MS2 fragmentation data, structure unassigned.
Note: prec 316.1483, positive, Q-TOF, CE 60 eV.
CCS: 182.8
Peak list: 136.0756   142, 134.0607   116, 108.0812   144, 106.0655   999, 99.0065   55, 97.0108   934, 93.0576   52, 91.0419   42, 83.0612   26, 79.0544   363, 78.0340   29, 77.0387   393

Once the [M+H]+ adduct is accounted for, M = 316.1483 - 1.0073 = 315.1410 Da.
Mass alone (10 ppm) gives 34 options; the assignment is C17H21N3OS, error +1.6 ppm, RDBE 9.
Breaking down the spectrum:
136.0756 C8H10NO+, loss of C9H12N2S
134.0607 C8H8NO+, loss of C9H14N2S
108.0812 C7H10N+, loss of C10H12N2OS
106.0655 C7H8N+, loss of C10H14N2OS
97.0108 C5H5S+, loss of C12H17N3O
93.0576 C6H7N+, loss of C11H15N2OS
77.0387 C6H5+, loss of C11H17N3OS
Fragment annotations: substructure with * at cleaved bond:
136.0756 *C(=O)c1ccc(C)nc1C
134.0607 *C(=O)c1ccc(C)nc1C
108.0812 *c1ccc(C)nc1C
106.0655 *c1ccc(C)nc1C
Answer: C17H21N3OS, c1cc(CN2CCN(C(=O)c3ccc(C)nc3C)CC2)cs1
